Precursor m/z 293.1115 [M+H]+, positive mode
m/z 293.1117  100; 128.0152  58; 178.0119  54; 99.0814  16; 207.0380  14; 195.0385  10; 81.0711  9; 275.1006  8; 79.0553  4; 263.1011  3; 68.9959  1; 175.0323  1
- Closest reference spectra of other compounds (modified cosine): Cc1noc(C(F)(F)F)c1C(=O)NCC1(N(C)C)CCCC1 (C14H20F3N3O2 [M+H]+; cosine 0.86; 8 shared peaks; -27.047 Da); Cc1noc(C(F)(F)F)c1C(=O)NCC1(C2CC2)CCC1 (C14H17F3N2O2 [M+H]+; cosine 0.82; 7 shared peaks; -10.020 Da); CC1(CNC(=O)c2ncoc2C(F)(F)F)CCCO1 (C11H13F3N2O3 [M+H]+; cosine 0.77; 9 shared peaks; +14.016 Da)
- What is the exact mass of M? 292.1035
- Molecular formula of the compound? C12H15F3N2O3
- Major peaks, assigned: 207.0380 C7H6F3N2O2+; 195.0385 C6H6F3N2O2+; 178.0119 C6H3F3NO2+; 99.0814 C6H11O+; 81.0711 C6H9+
- Sum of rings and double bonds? 5
- Inferred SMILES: Cc1noc(C(F)(F)F)c1C(=O)NCC1(C)CCOC1
- Which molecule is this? 3-methyl-N-[(3-methyloxolan-3-yl)methyl]-5-(trifluoromethyl)-1,2-oxazole-4-carboxamide
- Instrument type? Bruker timsTOF Pro 2
- Collision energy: stepped 20/40/60 eV
- CCS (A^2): 156.8
